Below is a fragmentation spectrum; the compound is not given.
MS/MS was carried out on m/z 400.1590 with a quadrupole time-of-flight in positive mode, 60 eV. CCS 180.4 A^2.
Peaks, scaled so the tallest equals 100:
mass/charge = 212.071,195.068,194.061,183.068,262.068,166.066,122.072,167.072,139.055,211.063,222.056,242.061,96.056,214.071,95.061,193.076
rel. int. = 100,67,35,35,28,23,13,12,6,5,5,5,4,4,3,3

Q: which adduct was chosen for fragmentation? [M+H]+
Precursor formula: C20H20F2N5O2+
Propose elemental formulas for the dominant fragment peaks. 262.068 C14H10F2NO2+; 242.061 C14H9FNO2+; 222.056 C14H8NO2+; 212.071 C13H10NO2+; 166.066 C12H8N+; 122.072 C6H8N3+; 96.056 C4H6N3+; 95.061 C5H7N2+
What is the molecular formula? C20H19F2N5O2
Identify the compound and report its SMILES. O=C(NC1CCc2ncnn2C1)c1ccccc1Nc1ccc(OC(F)F)cc1
